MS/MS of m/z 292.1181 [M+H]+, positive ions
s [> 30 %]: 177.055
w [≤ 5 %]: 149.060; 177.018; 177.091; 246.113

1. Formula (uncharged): C15H17NO5
2. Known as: 2-(2,3-dihydro-1-benzofuran-5-yl)-2-{[(2S)-oxolan-2-yl]formamido}acetic acid
3. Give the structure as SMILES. O=C(NC(C(=O)O)c1ccc2c(c1)CCO2)C1CCCO1
4. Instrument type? Orbitrap ID-X
5. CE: NCE 15
